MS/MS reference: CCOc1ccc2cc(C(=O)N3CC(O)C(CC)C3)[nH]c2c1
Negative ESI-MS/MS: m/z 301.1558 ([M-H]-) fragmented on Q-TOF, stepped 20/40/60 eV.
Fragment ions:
DOMINANT: 131.037 [C8H5NO-]; 188.060 [C10H8N2O2-]; 272.117 [C15H16N2O3-]; 301.156 [C17H21N2O3-] | INTERMEDIATE: 130.030 [C8H4NO-]; 158.024 [C9H4NO2-] | MINOR: 144.045 [C9H6NO-]; 187.051 [C10H7N2O2-]; 216.055 [C11H8N2O3-]; 217.097 [C12H13N2O2-]; 254.108 [C15H14N2O2-]; 283.146 [C17H19N2O2-]
Ion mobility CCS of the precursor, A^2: 187.8
